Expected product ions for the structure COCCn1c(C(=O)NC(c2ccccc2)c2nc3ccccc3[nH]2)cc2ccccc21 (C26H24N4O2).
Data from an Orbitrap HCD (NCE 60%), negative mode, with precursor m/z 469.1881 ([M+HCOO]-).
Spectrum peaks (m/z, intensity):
strong (>30%): 116.050 185.071
medium (5-30%): 41.998 117.045
weak (<5%): 159.055
